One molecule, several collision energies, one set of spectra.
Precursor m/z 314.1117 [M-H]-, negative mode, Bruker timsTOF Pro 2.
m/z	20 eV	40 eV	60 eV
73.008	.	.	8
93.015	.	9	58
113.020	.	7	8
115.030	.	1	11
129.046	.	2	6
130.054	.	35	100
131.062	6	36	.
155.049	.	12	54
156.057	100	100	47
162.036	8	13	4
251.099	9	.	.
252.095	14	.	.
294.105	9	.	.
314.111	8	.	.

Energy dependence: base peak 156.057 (C9H6N3-) at low CE -> 130.054 (C8H6N2-) at high CE.
Write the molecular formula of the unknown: C17H15F2N3O. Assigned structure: Cc1c(C(=O)NC(C)c2ccc(F)cc2F)ccc2cncn12. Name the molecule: N-[1-(2,4-difluorophenyl)ethyl]-5-methylimidazo[1,5-a]pyridine-6-carboxamide.
